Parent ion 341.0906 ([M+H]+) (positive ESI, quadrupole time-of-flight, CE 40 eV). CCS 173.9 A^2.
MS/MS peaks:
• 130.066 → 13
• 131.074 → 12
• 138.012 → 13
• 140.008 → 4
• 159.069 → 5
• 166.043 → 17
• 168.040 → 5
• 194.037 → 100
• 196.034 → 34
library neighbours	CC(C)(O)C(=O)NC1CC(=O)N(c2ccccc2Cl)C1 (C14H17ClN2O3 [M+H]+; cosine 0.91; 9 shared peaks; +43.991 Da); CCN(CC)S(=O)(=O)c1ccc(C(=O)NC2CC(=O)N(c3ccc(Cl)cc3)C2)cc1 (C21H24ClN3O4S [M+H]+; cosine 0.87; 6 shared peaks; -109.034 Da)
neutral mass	340.0826
candidate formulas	C15H17ClN2O5 (+2.1 ppm), C15H17ClF4O2 (-5.9 ppm), C16H15F3N2OS (-7.0 ppm); 97 CHNOPSFCl formulas within 10 ppm
formula	C15H17ClN2O5
fragments	194.037 C10H9ClNO+, 166.043 C9H9ClN+, 138.012 C7H5ClN+, 131.074 C9H9N+, 130.066 C9H8N+
smiles	C(=O)(NC1CC(=O)N(c2ccccc2Cl)C1)C(C)(OC)C(=O)O
